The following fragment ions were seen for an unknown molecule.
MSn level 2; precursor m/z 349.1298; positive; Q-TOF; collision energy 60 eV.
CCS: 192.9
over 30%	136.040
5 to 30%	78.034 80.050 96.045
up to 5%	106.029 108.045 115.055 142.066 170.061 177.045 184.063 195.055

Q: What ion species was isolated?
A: [M+H]+
Q: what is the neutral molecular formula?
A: C19H16N4O3
Q: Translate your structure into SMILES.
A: COc1ncccc1C(=O)Nc1cccc(C(=O)Nc2ccccn2)c1
Q: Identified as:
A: 2-methoxy-N-{3-[(pyridin-2-yl)carbamoyl]phenyl}pyridine-3-carboxamide
